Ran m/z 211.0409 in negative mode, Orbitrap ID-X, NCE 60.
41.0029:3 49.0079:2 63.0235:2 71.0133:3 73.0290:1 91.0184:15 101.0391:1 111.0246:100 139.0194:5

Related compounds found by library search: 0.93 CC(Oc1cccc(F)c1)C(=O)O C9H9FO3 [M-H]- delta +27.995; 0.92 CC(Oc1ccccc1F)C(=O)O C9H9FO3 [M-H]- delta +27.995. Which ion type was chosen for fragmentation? [M-H]-. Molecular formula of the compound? C10H9FO4. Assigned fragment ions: 139.0194 C10H3O-; 111.0246 C6H4FO-; 91.0184 C6H3O-. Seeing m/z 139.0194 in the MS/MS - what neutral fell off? FH5O3. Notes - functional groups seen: carboxylic acid; alcohol; benzene ring; aryl fluoride. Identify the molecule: 6-Fluoro-4-hydroxy-3,4-dihydro-2H-1-benzopyran-2-carboxylic acid. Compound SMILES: c12cc(F)ccc1OC(C(=O)O)CC2O.
